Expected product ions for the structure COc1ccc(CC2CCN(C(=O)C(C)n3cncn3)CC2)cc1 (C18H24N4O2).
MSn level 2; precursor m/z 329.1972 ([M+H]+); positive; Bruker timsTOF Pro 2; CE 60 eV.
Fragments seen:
77.040,8.4
82.066,9.7
91.055,13.0
96.082,29.6
121.066,100.0
144.057,8.1
146.073,11.5
159.081,9.3
161.096,6.3
175.112,6.9
232.171,7.5
CCS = 170.4
